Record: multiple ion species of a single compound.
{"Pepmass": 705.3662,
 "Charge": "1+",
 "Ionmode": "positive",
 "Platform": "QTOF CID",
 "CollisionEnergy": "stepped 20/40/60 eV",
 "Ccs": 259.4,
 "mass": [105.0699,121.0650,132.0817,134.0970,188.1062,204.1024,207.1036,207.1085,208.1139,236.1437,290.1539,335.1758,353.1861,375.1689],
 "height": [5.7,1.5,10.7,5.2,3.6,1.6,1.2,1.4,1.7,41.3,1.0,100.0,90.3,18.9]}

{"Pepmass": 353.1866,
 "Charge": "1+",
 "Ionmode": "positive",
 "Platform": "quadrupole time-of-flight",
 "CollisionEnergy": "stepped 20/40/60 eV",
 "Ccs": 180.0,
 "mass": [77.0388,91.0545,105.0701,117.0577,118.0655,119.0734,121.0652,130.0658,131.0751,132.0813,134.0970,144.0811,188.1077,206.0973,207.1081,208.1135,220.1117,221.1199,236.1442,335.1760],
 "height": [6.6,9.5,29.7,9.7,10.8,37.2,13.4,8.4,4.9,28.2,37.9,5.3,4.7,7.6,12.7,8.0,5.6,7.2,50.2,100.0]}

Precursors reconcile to 352.1795 from 705.3662 as [2M+H]+, 352.1793 from 353.1866 as [M+H]+.
- Which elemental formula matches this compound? C21H24N2O3
- MS2 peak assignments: from the [2M+H]+ precursor, 353.1861 C21H25N2O3+; 335.1758 C21H23N2O2+; 134.0970 C9H12N+; 132.0817 C9H10N+; 105.0699 C8H9+
- Structural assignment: CCc1ccccc1N1CC(C(=O)NCc2cccc(CO)c2)CC1=O
